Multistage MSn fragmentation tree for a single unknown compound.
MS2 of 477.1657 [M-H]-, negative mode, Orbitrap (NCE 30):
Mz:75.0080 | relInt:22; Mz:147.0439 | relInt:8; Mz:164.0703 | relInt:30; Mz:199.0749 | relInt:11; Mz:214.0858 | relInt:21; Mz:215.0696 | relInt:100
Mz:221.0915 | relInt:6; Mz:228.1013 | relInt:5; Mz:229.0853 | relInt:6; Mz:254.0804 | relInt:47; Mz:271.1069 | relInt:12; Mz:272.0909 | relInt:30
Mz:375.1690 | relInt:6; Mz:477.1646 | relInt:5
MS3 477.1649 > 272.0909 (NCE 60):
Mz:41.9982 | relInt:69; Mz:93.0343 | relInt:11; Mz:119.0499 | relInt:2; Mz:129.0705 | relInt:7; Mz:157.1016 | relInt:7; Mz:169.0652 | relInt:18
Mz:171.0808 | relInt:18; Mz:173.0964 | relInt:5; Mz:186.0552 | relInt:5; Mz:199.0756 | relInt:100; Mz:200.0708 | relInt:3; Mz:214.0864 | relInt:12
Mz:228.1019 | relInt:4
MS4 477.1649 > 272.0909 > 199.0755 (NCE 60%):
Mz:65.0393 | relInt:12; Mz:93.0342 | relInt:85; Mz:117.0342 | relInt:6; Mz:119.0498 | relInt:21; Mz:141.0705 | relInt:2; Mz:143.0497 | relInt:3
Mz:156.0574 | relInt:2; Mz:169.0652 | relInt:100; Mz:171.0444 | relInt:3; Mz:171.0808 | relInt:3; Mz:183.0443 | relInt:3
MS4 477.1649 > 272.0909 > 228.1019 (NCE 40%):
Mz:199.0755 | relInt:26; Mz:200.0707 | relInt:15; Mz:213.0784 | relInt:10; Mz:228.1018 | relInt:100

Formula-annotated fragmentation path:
C26H25N2O7- -(C11H11NO3)-> C15H14NO4- -(C2H3NO2)-> C13H11O2-
C26H25N2O7- -(C11H11NO3)-> C15H14NO4- -(CO2)-> C14H14NO2-
FORMULA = C26H26N2O7
NAME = EiM07-17378
SMILES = O=C(COc1ccc2c3c(c(=O)oc2c1)CCCC3)NCC(=O)NC(Cc1ccccc1)C(=O)O
